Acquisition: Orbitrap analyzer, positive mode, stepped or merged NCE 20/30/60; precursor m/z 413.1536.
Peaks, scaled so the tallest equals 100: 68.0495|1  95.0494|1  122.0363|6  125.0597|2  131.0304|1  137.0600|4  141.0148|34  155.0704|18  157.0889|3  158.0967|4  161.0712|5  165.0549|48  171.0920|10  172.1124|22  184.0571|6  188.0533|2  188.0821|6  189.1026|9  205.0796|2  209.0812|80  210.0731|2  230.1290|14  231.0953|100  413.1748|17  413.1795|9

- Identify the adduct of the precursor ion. [M+H]+
- What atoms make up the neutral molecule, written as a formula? C22H24N2O4S
- Name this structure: 2-[(4,6,7-trimethyl-2-quinazolinyl)sulfanyl]ethyl 3,5-dimethoxybenzoate
- SMILES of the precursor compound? COc1cc(OC)cc(C(=O)OCCSc2nc(C)c3cc(C)c(C)cc3n2)c1
